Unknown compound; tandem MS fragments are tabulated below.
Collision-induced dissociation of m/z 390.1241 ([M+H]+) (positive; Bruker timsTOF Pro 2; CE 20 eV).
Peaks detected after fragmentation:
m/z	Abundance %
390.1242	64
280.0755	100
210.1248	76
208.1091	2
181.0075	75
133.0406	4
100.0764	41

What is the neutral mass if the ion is [M+H]+? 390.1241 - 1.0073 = 389.1168 Da.
Taking C17H19N5O4S from the 131 candidates at 10 ppm (+2.7 ppm error, RDBE 11).
MS2 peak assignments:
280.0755 C12H14N3O3S+, loss of C5H6N2O
210.1248 C10H16N3O2+, loss of C7H4N2O2S
181.0075 C7H5N2O2S+, loss of C10H15N3O2
133.0406 C7H5N2O+, loss of C10H15N3O3S
100.0764 C5H10NO+, loss of C12H10N4O3S
Substructure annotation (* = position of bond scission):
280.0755 *C1CC(OC)CN1S(=O)(=O)c1c[nH]c2ncccc12
210.1248 *N1CC(OC)CC1c1nc(C2CC2)no1
181.0075 *S(=O)(=O)c1c[nH]c2ncccc12
133.0406 *CC(*)c1nc(C2CC2)no1
The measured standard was 3-cyclopropyl-5-[(2R,4S)-4-methoxy-1-{1H-pyrrolo[2,3-b]pyridine-3-sulfonyl}pyrrolidin-2-yl]-1,2,4-oxadiazole (C17H19N5O4S), SMILES C1(c2noc(C3CC(OC)CN3S(=O)(=O)c3c[nH]c4ncccc34)n2)CC1.
A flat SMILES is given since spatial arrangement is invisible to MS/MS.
